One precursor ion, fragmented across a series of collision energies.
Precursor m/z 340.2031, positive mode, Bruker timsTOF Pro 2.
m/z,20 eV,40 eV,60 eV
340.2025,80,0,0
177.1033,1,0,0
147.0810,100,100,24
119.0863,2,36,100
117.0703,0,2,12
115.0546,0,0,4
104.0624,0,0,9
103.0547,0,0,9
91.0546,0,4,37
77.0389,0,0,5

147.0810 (C10H11O+) is most intense at low collision energy but is overtaken by 119.0863 (C9H11+) at high collision energy.
Question: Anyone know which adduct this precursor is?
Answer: [M+H]+
Question: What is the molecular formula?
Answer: C20H25N3O2
Question: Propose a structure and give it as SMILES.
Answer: Cc1cc(C)c(C(=O)NCc2cccc(N3CCOCC3)n2)c(C)c1
